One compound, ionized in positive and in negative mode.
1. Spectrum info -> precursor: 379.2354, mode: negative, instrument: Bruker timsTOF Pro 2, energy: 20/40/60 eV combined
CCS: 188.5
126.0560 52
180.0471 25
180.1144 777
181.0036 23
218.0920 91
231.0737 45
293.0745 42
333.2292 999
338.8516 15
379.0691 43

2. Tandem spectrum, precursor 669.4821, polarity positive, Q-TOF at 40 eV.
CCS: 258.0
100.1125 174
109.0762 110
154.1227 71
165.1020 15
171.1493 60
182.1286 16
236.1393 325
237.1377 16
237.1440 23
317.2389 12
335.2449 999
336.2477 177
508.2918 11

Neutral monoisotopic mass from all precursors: 334.2372 from 379.2354 as [M+HCOO]-; 334.2374 from 669.4821 as [2M+H]+.
{"formula": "C18H30N4O2", "fragments": "from the [M+HCOO]- precursor, 333.2292 C18H29N4O2-, 218.0920 C11H12N3O2-, 180.1144 C9H14N3O-, 126.0560 C6H8NO2-", "smiles": "Cc1n[nH]c(C)c1CC(C)C(=O)NCCC(=O)N1CCCCC1C"}
